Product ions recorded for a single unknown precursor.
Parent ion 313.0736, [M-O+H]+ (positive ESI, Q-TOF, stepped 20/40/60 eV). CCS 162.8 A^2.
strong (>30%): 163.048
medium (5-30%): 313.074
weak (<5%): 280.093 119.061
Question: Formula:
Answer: C13H11F3N4OS
Question: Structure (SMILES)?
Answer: O=S(Cc1nccn1CC(F)(F)F)c1nc2ccccc2[nH]1
Question: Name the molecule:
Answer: 2-{[1-(2,2,2-trifluoroethyl)-1H-imidazol-2-yl]methanesulfinyl}-1H-1,3-benzodiazole
